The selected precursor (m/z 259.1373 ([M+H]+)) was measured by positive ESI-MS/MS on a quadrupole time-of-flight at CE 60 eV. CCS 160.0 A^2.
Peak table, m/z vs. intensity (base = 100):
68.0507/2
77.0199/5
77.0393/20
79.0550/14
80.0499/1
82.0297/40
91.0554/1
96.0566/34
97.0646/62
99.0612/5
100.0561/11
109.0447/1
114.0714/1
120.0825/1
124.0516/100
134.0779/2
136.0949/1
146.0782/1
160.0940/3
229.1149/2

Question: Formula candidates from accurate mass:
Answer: C8H17F3N4O2 (-1.3 ppm), C11H16F2N4O (+3.1 ppm), C11H19FN4S (-5.5 ppm), C14H15FN4 (+7.5 ppm), C8H20F2N4OS (-9.9 ppm); 10 CHNOPSFCl formulas within 10 ppm
Question: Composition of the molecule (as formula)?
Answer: C11H16F2N4O
Question: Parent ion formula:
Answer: C11H17F2N4O+
Question: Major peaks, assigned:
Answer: 124.0516 C5H6N3O+, 100.0561 C5H7FN+, 99.0612 C6H8F+, 97.0646 C6H9O+, 82.0297 C4H4NO+
Question: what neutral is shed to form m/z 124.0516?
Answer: C6H11F2N
Question: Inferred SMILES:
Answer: Cn1nncc1CC(=O)N1CCC(C(F)F)CC1
